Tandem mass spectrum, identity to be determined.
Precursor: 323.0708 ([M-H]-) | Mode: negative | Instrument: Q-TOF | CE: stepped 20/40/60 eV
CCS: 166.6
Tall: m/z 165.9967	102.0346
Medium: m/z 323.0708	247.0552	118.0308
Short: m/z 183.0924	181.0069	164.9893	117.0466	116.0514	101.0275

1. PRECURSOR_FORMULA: C14H15N2O5S-
2. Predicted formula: C14H16N2O5S
3. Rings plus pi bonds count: 8
4. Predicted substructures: carboxylic acid; methoxy; nitrile; sulfonamide; benzene ring; pyrrolidine
5. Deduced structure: N1(S(=O)(=O)c2ccccc2C#N)CCCC1(COC)C(=O)O
